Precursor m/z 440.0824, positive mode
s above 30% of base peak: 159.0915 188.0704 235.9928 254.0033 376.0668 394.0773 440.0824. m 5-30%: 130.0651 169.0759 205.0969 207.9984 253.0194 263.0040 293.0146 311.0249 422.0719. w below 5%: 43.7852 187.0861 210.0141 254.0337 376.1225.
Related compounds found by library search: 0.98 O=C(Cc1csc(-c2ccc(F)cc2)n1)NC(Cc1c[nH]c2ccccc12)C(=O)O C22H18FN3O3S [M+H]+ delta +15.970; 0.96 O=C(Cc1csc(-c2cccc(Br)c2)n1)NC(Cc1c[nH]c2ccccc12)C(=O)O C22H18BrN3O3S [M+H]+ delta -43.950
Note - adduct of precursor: [M+H]+
Best-fit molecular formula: C22H18ClN3O3S
Instrument: Orbitrap ID-X
Which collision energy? NCE 20
